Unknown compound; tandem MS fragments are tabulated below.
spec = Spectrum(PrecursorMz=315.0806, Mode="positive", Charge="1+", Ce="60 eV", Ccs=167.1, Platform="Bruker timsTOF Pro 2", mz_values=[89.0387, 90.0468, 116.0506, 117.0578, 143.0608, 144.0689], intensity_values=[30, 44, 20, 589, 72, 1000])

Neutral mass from [M+H]+: 315.0806 - 1.0073 = 314.0733 Da.
formula_candidates=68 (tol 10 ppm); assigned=C16H14N2O3S; error=+2.6 ppm; rdbe=11
Fragment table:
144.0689 C9H8N2+, loss of C7H7O3S
143.0608 C9H7N2+, loss of C7H8O3S
90.0468 C7H6+, loss of C9H9N2O3S
89.0387 C7H5+, loss of C9H10N2O3S
Correct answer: COc1cccc(S(=O)(=O)Nc2cccc3cccnc23)c1 with formula C16H14N2O3S
